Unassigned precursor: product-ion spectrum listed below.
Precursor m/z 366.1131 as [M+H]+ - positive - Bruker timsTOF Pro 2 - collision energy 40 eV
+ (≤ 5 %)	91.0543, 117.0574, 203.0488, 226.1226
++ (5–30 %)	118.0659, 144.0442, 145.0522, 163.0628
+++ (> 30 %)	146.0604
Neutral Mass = 365.1045
Precursor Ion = C16H20N3O5S+
Fragments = 163.0628 C9H9NO2+, 146.0604 C9H8NO+, 145.0522 C9H7NO+
Formula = C16H19N3O5S
Name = 1-{[1-(methoxymethyl)-3,5-dimethyl-1H-pyrazol-4-yl]sulfonyl}-2,3-dihydro-1H-indole-7-carboxylic acid
Smiles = COCn1nc(C)c(S(=O)(=O)N2CCc3cccc(C(=O)O)c32)c1C
